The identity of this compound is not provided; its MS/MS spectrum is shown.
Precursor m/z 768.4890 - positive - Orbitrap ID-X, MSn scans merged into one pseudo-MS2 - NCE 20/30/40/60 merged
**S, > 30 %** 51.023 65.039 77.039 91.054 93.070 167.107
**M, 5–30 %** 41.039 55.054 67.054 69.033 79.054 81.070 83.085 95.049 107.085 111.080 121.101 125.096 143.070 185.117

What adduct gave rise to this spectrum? [M+NH4]+. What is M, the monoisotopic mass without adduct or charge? 750.4554. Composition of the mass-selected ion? C41H70NO12+. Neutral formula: C41H66O12. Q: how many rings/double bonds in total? 9. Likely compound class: Macrolides and analogues. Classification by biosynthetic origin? Polyketides; Polyethers. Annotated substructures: lactone. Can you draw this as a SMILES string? CCC1CC2CCC(O2)C(C)C(=O)OC(C)CC2CCC(O2)C(C)C(=O)OC(C)CC2CCC(O2)C(C)C(=O)OC(C)CC2CCC(O2)C(C)C(=O)O1. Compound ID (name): Monactin. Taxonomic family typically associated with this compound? Streptomycetaceae.
